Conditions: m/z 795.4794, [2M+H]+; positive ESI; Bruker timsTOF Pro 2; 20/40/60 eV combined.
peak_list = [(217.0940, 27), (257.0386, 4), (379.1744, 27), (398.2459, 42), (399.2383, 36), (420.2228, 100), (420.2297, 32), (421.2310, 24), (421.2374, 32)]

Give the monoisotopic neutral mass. 397.2365
Anyone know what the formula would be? C23H31N3O3
Functional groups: lactam; urea; benzene ring
Annotation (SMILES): O=C1c2ccccc2CCN1CCNC(=O)N1CC2(CCC2)C1C1CCOCC1
